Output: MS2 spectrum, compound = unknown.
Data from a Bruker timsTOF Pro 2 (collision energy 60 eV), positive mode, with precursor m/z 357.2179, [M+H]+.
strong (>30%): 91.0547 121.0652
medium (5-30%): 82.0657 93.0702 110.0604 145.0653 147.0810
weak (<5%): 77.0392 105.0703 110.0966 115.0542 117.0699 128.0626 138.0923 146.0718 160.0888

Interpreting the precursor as [M+H]+ gives M = 357.2179 - 1.0073, i.e. 356.2106 Da.
Taking C21H28N2O3 from the 42 candidates at 10 ppm (+1.8 ppm error, RDBE 9).
Fragments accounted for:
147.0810 C10H11O+, loss of C11H18N2O2
145.0653 C10H9O+, loss of C11H20N2O2
121.0652 C8H9O+, loss of C13H20N2O2
110.0604 C6H8NO+, loss of C15H21NO2
93.0702 C7H9+, loss of C14H20N2O3
91.0547 C7H7+, loss of C14H22N2O3; benzyl/tropylium
82.0657 C5H8N+, loss of C16H21NO3
Substructure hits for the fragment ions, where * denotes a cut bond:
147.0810 *CC(*)Cc1ccccc1OC
145.0653 *CC(*)Cc1ccccc1OC
121.0652 *Cc1ccccc1OC
93.0702 *Cc1ccccc1*
Candidate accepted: c1ccc(OC)c(CC2CCCN2C(=O)Cc2c(CC)noc2CC)c1, C21H28N2O3.
